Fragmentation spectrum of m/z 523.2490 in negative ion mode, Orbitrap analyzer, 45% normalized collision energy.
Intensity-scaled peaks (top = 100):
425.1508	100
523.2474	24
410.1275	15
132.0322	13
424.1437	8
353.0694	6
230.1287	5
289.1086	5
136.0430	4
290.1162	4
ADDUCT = [M-H]-
FORMULA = C27H36N6O3S
SMILES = n1cc(C)c(Nc2cccc(S(=O)(=O)NC(C)(C)C)c2)nc1Nc1ccc(OCCN2CCCC2)cc1
NAME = Fedratinib
